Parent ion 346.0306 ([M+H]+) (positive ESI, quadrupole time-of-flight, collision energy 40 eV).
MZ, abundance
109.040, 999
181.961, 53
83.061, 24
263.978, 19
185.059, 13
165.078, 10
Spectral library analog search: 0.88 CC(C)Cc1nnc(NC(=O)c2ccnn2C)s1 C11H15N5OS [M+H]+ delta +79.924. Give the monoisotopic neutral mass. 345.0225. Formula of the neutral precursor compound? C14H12BrN5O. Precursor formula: C14H13BrN5O+. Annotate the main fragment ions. 109.040 C5H5N2O+. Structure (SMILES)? Cn1nccc1C(=O)Nc1cnn(-c2ccccc2Br)c1.
